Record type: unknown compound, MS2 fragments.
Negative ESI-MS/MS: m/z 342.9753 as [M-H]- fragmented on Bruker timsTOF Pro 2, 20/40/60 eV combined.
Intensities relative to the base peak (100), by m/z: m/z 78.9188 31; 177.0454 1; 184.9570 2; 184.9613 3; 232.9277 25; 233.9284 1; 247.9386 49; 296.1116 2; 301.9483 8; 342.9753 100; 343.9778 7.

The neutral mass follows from [M-H]- as 342.9753 + 1.0073 = 343.9826 Da.
The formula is C12H13BrN2O3S (-1.3 ppm, RDBE 7).
MS2 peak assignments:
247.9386 C7H7BrNO2S-, loss of C5H5NO
232.9277 C7H6BrO2S-, loss of C5H6N2O
78.9188 Br-, loss of C12H12N2O3S; bromide
Which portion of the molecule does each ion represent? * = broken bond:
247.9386 *NS(=O)(=O)c1cc(C)cc(Br)c1
232.9277 *S(=O)(=O)c1cc(C)cc(Br)c1
Our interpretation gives 3-bromo-5-methyl-N-[(3-methyl-1,2-oxazol-5-yl)methyl]benzene-1-sulfonamide (C12H13BrN2O3S): Cc1cc(Br)cc(S(=O)(=O)NCc2cc(C)no2)c1
